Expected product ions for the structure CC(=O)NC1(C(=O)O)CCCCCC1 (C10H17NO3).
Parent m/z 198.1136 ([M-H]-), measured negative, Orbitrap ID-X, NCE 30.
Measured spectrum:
#,Peak m/z,RA
1,58.029,98
2,154.124,151
3,156.103,999
4,198.113,131
